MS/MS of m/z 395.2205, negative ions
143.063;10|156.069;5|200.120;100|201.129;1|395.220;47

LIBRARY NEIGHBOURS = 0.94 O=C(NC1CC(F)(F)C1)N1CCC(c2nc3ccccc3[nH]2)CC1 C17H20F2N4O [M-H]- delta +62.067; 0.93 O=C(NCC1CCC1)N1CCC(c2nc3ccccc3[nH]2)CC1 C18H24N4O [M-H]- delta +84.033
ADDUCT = [M-H]-
NEUTRAL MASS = 396.2274
FORMULA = C21H28N6O2
FRAGMENTS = 200.120 C12H14N3-, 156.069 C10H8N2-, 143.063 C9H7N2-
GROUPS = methoxy, urea, pyridine, piperidine, pyrazole
SMILES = C1CN(C(=O)Nc2c(C)nn(CCOC)c2C)CCC1c1c[nH]c2ncccc12
INSTRUMENT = Bruker timsTOF Pro 2
COLLISION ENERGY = 20/40/60 eV combined
CCS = 194.8
